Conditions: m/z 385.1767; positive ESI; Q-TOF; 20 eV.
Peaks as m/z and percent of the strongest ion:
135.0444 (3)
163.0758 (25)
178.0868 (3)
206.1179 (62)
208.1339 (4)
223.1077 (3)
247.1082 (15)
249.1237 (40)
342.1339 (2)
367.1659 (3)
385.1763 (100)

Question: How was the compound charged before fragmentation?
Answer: [M+H]+
Question: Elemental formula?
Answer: C21H24N2O5
Question: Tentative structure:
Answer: C1COc2cc(OC)ccc2CN1C(C)C(=O)NCc1ccc(C(=O)O)cc1
